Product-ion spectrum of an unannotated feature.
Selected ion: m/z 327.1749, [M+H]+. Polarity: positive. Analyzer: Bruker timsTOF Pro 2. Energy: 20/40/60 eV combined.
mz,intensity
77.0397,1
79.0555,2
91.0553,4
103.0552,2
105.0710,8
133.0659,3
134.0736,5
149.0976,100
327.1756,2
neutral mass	326.1664
precursor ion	C16H27N2O3S+
fragments	149.0976 C10H13O+, 134.0736 C9H10O+, 105.0710 C8H9+, 91.0553 C7H7+
diagnostic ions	91.0553 = benzyl/tropylium
formula	C16H26N2O3S
rdbe	5
groups	methoxy, tertiary amine, sulfonamide, benzene ring, pyrrolidine
smiles	CCNS(=O)(=O)C1CCN(Cc2cc(C)c(OC)c(C)c2)C1
